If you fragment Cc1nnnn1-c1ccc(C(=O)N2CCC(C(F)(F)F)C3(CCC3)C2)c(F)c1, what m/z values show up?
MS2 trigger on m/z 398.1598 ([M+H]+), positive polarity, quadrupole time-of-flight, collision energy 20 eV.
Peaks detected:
| m/z | rel. int. |
|---|---|
| 135.043 | 3 |
| 177.047 | 59 |
| 192.100 | 3 |
| 200.089 | 8 |
| 220.095 | 3 |
| 355.144 | 26 |
| 370.155 | 21 |
| 398.161 | 100 |
Collision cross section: 200.5
